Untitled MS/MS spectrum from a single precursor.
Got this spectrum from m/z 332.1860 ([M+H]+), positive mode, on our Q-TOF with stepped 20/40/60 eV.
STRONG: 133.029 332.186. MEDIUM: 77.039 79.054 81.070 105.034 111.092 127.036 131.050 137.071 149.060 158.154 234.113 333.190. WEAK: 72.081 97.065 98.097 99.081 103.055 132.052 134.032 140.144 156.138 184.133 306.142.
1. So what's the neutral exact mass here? 331.1784
2. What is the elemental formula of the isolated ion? C19H26NO4+
3. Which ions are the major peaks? 158.154 C9H20NO+; 133.029 C8H5O2+; 81.070 C6H9+
4. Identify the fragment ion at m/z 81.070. C6H9+
5. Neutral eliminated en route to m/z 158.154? C10H6O3
6. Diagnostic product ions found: 105.034 = benzoyl, 77.039 = phenyl
7. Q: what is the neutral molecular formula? C19H25NO4
8. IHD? 8
9. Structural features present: lactone; amide; benzene ring
10. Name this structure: N-[(oxan-2-yl)methyl]-2-(3-oxo-1,3-dihydro-2-benzofuran-1-yl)-N-propylacetamide
11. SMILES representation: CCCN(CC1CCCCO1)C(=O)CC1OC(=O)c2ccccc21
